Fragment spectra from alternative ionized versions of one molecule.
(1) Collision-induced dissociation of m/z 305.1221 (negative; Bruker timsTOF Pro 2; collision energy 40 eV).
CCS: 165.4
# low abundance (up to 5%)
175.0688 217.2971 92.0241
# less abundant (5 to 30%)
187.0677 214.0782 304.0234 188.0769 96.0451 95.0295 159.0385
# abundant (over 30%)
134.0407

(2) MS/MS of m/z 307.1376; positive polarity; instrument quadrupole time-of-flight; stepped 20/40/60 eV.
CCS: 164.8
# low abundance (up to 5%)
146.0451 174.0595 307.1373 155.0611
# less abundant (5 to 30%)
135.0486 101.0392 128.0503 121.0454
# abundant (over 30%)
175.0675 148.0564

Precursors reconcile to 306.1294 from 305.1221 as [M-H]-, 306.1303 from 307.1376 as [M+H]+.
{"formula": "C15H16F2N4O", "fragments": "from the [M+H]+ precursor, 128.0503 C6H7FNO+, 101.0392 C5H6FO+", "smiles": "NC(=O)C1CC(F)CN1Cc1ccnn1-c1ccc(F)cc1"}
